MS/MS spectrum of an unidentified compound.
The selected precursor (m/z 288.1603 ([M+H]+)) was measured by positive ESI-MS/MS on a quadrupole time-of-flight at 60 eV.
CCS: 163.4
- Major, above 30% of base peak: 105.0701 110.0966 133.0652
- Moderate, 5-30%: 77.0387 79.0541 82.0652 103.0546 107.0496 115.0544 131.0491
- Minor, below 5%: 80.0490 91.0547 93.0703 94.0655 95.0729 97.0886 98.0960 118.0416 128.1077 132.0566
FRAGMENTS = 133.0652 C9H9O+; 115.0544 C9H7+; 110.0966 C7H12N+; 107.0496 C7H7O+; 105.0701 C8H9+; 103.0546 C8H7+; 79.0541 C6H7+; 77.0387 C6H5+
FORMULA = C17H21NO3
RDBE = 8
SMILES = O=C(C1CCc2cccc(O)c21)N1CCCC2CC21CO
